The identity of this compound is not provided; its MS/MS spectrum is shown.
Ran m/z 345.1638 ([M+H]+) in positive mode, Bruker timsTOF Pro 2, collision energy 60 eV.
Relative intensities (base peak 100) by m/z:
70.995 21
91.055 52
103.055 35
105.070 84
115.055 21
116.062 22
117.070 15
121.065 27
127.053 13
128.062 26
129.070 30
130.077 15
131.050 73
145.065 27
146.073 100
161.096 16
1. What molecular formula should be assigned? C19H24N2O2S
2. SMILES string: CCc1nc(CN(C)C(=O)C2(c3ccc(C)c(OC)c3)CC2)cs1
